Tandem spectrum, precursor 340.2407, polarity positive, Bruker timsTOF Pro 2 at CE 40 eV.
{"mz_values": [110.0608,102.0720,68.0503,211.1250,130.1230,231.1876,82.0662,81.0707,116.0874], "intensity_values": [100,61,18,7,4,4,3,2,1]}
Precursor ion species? [M+H]+. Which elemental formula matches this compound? C18H30FN3O2. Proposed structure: c1(C)onc(C)c1CN1CC(F)CC1CNC1CCC(OC)CC1.
